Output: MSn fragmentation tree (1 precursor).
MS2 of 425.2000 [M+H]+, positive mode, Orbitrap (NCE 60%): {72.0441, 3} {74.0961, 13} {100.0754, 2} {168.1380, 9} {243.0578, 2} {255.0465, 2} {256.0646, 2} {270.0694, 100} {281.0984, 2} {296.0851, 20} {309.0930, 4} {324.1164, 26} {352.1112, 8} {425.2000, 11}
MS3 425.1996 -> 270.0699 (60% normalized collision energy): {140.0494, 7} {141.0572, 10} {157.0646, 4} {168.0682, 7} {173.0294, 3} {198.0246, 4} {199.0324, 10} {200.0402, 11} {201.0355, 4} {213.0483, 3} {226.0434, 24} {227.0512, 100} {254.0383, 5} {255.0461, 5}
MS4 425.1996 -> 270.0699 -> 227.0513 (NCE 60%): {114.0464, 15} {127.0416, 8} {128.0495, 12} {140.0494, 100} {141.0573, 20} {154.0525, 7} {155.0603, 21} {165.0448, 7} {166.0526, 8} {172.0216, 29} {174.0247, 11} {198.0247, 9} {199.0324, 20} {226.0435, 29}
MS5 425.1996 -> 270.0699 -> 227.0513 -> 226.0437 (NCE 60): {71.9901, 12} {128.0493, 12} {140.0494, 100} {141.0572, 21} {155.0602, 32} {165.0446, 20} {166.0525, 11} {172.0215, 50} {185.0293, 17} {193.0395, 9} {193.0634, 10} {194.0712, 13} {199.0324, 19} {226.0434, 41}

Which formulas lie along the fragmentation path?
C23H29N4O2S+ -(C9H17NO)-> C14H12N3OS+ -(C2H3O)-> C12H9N3S+ -(H)-> C12H8N3S+
Give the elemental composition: C23H28N4O2S
Name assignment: N,N-DIETHYL-1-[5-(3-METHOXYPHENYL)-[1,3]THIAZOLO[5,4-B]PYRIDIN-2-YL]PIPERIDINE-4-CARBOXAMIDE
Structure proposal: CCN(CC)C(=O)C1CCN(c2nc3ccc(-c4cccc(OC)c4)nc3s2)CC1
